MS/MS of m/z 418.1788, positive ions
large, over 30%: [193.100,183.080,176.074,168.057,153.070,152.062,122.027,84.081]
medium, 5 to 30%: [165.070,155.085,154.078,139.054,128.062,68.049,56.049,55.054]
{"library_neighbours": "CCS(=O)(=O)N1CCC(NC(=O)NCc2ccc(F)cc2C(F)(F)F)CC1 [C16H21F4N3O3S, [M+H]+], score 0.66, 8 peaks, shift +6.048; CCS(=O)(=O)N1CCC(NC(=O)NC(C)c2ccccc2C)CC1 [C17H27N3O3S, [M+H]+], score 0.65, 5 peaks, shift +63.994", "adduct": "[M+H]+", "candidate_formulas": "C11H25F2N9O4S (-0.7 ppm), C13H23N9O7 (-1.2 ppm), C21H27N3O4S (-1.7 ppm); 64 CHNOPSFCl formulas within 5 ppm", "formula": "C21H27N3O4S", "diagnostic_ions": "84.081 = tetrahydropyridinium (piperidine type)", "smiles": "CCS(=O)(=O)N1CCC(NC(=O)NCc2cccc(Oc3ccccc3)c2)CC1", "instrument": "Orbitrap ID-X, MSn scans merged into one pseudo-MS2", "collision_energy": "merged NCE 15/20/40/60"}
